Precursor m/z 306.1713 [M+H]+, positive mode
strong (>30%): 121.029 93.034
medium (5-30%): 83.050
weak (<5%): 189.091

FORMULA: C17H23NO4
PRECURSOR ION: C17H24NO4+
FRAGMENTS: 121.029 C7H5O2+, 93.034 C6H5O+, 83.050 C5H7O+
RDBE: 7
SMILES: c1ccc(OCC=C(C)C)cc1C(=O)NCC1(O)CCOC1
INSTRUMENT: Bruker timsTOF Pro 2
COLLISION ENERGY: 40 eV
CCS: 180.8
